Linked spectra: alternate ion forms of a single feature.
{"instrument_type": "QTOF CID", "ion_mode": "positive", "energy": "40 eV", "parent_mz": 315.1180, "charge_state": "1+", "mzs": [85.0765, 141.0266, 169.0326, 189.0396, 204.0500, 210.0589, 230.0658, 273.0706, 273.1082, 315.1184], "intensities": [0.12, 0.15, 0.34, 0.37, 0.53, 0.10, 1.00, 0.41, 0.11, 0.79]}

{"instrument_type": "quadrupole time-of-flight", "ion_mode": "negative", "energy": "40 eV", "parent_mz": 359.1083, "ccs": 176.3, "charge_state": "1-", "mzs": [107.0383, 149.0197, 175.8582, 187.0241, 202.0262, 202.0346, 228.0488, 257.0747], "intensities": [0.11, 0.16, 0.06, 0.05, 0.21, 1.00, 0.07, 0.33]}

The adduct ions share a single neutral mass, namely 314.1107 from 315.1180 as [M+H]+, 314.1101 from 359.1083 as [M+HCOO]-.
formula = C12H13F3N6O
fragments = from the [M+HCOO]- precursor, 202.0346 C6H3F3N5-, 187.0241 C6H2F3N4-
smiles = CC1CC(=O)NCCN1c1ccc2nnc(C(F)(F)F)n2n1
name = 7-methyl-1-[3-(trifluoromethyl)-[1,2,4]triazolo[4,3-b]pyridazin-6-yl]-1,4-diazepan-5-one
